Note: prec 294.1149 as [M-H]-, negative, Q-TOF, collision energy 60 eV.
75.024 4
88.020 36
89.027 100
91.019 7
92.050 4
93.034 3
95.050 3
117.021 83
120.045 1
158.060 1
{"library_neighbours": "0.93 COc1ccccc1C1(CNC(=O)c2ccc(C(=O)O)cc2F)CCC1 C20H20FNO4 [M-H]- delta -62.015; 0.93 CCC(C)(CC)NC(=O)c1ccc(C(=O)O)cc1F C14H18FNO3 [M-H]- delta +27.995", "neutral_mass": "295.1220", "formula": "C15H18FNO4", "precursor_ion": "C15H17FNO4-", "fragments": "92.050 C6H6N-; 91.019 C6H3O-; 89.027 C6H3N-; 75.024 C6H3-", "smiles": "O=C(O)c1ccc(C(=O)NCC2CCCCC2O)c(F)c1"}
